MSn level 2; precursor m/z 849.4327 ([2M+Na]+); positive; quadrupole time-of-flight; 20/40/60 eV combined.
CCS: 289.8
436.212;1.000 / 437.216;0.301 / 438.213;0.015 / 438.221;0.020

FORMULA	C22H28FN5O2
FRAGMENTS	436.212 C22H28FN5NaO2+
